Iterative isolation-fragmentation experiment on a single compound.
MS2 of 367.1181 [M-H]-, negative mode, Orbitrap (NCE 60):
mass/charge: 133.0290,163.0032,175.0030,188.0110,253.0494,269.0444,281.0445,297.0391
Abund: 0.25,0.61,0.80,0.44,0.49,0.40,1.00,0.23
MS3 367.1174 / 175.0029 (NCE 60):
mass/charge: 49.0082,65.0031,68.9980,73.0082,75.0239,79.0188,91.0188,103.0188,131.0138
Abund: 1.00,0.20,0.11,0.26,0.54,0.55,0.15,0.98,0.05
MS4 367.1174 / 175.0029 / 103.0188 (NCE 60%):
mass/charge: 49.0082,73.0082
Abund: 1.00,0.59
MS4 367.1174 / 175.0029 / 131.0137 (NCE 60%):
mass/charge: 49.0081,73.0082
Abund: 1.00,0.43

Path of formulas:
C21H19O6-, minus C12H16O2 gives C9H3O4-, minus CO2 gives C8H3O2-
Question: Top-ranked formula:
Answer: C21H20O6
Question: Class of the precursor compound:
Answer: Flavones
Question: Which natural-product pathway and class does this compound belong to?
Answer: Shikimates and Phenylpropanoids > Flavonoids
Question: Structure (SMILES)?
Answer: O=c1c(O)c(-c2ccc(OC)cc2)oc2c(CC=C(C)C)c(O)cc(O)c12
Question: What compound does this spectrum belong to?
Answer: Icaritin
Question: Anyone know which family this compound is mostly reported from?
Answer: Berberidaceae
